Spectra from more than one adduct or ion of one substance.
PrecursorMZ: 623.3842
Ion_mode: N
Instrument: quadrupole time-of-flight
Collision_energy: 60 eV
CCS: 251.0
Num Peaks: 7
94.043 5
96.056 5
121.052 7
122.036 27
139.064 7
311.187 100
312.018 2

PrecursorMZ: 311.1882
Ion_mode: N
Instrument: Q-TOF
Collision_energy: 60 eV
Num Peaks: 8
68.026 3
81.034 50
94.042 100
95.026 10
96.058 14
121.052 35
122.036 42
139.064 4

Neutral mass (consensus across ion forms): 312.1957 from 623.3842 as [2M-H]-; 312.1955 from 311.1882 as [M-H]-
Assigned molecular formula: C18H24N4O
Main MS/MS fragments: from the [M-H]- precursor, 122.036 C5H4N3O-; 121.052 C5H5N4-; 96.058 C4H6N3-; 94.042 C4H4N3-; 81.034 C5H5O-
Tentative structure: CC(C)c1ccc2c(c1)C(NC(=O)CCc1nnc[nH]1)CCC2
